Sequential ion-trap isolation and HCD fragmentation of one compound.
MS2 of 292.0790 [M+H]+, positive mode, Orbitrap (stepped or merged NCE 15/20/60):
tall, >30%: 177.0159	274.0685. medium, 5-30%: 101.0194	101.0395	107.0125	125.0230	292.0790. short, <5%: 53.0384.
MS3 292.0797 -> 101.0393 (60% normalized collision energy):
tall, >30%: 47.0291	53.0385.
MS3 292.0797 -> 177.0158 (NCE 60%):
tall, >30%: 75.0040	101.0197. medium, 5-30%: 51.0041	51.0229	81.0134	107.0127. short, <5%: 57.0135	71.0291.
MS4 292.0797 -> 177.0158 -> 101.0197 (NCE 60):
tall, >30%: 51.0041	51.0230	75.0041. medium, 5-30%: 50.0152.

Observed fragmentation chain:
C12H13F3NO4+ -(C5H9NO2)-> C7H4F3O2+ -(C2HFO2)-> C5H3F2+
1. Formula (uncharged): C12H12F3NO4
2. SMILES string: Cc1occ(C(F)(F)F)c1C(=O)NCC1(C(=O)O)CC1
